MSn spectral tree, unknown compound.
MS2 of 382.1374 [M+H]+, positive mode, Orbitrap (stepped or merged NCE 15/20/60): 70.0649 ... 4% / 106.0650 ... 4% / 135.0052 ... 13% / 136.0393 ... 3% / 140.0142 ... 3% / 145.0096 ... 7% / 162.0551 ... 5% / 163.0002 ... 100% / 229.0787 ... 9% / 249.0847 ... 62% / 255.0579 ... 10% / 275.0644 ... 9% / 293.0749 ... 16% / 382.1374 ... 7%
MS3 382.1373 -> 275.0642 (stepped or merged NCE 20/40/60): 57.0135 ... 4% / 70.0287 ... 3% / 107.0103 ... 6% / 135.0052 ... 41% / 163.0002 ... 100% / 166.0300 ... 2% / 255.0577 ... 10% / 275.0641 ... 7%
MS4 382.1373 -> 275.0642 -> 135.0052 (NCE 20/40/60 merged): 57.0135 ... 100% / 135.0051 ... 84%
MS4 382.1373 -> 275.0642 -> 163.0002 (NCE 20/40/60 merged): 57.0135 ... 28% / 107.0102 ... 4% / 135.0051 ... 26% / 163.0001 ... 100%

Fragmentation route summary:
C18H19F3N3O3+ -(C7H9N)-> C11H10F3N2O3+ -(C6H8N2O2)-> C5H2F3O+
C18H19F3N3O3+ -(C7H9N)-> C11H10F3N2O3+ -(C5H8N2O)-> C6H2F3O2+
- What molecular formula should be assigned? C18H18F3N3O3
- Translate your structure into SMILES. Cc1ccc(NC(=O)N2CCN(C(=O)c3ccoc3C(F)(F)F)CC2)cc1
